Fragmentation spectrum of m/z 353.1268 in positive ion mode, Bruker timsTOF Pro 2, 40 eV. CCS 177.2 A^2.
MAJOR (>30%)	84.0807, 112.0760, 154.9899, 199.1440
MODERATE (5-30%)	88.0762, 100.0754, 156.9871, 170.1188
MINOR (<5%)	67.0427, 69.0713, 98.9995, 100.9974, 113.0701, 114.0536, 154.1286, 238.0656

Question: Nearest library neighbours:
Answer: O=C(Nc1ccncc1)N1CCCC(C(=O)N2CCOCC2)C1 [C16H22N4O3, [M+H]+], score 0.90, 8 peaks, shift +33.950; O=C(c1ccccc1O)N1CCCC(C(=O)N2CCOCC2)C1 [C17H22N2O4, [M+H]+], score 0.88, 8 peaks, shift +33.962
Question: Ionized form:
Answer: [M+H]+
Question: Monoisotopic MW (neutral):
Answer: 352.1190
Question: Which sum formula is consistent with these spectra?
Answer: C17H21ClN2O4
Question: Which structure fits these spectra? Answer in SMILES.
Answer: O=C(c1c(O)cccc1Cl)N1CCCC(C(=O)N2CCOCC2)C1
